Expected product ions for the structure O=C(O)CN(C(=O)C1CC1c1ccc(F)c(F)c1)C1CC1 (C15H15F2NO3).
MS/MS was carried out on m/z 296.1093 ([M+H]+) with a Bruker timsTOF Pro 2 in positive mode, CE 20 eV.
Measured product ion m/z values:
**tall, >30%** 181.0468
**medium, 5-30%** 116.0715 153.0518 163.0358
